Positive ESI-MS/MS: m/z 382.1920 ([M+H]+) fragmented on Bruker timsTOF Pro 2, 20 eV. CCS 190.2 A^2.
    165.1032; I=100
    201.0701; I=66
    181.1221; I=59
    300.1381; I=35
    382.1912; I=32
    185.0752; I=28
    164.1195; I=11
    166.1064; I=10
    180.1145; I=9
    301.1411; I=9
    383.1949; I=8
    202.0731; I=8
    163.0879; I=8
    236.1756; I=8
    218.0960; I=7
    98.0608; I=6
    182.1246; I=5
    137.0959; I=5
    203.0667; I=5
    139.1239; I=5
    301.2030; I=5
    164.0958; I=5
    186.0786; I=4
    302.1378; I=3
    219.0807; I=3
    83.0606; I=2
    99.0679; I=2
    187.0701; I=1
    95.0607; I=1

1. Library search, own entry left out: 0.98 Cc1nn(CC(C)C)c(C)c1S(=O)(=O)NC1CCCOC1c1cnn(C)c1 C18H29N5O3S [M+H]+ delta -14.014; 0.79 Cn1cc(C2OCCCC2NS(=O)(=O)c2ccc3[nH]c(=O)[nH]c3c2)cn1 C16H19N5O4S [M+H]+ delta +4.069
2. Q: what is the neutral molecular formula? C17H27N5O3S
3. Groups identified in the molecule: sulfonamide, pyrazole
4. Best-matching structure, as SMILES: CCc1nn(C)c(CC)c1S(=O)(=O)NC1CCCOC1c1cnn(C)c1
